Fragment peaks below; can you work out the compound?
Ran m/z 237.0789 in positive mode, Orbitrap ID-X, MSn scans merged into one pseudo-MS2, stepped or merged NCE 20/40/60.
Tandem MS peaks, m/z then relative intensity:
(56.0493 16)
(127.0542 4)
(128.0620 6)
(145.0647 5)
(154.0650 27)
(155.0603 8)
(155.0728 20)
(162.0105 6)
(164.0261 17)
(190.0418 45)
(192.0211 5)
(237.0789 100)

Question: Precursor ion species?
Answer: [M+H]+
Question: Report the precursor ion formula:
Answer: C12H14ClN2O+
Question: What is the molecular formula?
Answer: C12H13ClN2O
Question: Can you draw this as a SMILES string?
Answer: O=C1Nc2cc(Cl)ccc2C12CCNCC2
